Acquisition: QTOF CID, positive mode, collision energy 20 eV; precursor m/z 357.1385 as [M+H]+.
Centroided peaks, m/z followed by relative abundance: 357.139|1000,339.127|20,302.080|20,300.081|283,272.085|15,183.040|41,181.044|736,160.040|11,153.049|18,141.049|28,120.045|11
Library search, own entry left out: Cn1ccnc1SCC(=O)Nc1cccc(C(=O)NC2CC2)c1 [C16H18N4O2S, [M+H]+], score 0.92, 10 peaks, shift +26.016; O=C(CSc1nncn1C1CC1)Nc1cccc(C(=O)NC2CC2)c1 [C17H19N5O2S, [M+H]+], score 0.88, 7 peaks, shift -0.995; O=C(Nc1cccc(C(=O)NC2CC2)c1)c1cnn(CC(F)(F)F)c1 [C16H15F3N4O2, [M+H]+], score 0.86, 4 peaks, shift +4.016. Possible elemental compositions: C12H19F3N4O5 (+1.3 ppm), C18H20N4O2S (+1.5 ppm), C12H22F2N4O4S (-4.9 ppm), C21H22FO2P (-8.2 ppm), C16H19F3N4S (+8.3 ppm); 84 CHNOPSFCl formulas within 10 ppm. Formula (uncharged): C18H20N4O2S. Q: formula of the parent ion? C18H21N4O2S+. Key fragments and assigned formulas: 300.081 C15H14N3O2S+, 181.044 C8H9N2OS+. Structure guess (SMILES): O=C(CSc1nccn1C1CC1)Nc1cccc(C(=O)NC2CC2)c1.
